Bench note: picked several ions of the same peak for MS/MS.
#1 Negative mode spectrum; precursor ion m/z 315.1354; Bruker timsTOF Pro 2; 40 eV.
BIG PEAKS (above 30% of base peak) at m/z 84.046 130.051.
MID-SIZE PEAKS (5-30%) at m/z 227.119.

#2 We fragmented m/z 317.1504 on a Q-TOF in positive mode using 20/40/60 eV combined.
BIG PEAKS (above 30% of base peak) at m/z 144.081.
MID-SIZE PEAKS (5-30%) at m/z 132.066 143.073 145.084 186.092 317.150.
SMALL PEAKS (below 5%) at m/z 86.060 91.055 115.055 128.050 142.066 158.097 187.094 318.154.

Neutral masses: 316.1427 from 315.1354 as [M-H]-; 316.1431 from 317.1504 as [M+H]+.
{"formula": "C17H20N2O4", "fragments": "from the [M+H]+ precursor, 186.092 C12H12NO+, 144.081 C10H10N+, 143.073 C10H9N+, 132.066 C5H10NO3+, 86.060 C4H8NO+", "smiles": "C(=O)(O)C1CN(C(=O)CCc2c[nH]c3ccc(C)cc23)CCO1", "name": "4-[3-(5-methyl-1H-indol-3-yl)propanoyl]morpholine-2-carboxylic acid"}
